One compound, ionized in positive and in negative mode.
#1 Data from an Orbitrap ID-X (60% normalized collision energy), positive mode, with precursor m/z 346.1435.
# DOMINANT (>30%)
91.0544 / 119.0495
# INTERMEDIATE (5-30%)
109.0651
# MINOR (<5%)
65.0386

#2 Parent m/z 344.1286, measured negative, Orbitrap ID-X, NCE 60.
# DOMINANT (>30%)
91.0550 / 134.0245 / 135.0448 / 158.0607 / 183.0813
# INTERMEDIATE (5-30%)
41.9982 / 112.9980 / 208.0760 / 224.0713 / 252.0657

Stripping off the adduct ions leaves 345.1362 from 346.1435 as [M+H]+, 345.1359 from 344.1286 as [M-H]-.
{"formula": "C22H19NO3", "fragments": "from the [M-H]- precursor, 224.0713 C14H10NO2-; 183.0813 C13H11O-; 135.0448 C8H7O2-; 134.0245 C7H4NO2-; 91.0550 C7H7-", "smiles": "Cc1cccc(C(=O)Nc2cccc(OC(=O)c3cccc(C)c3)c2)c1"}
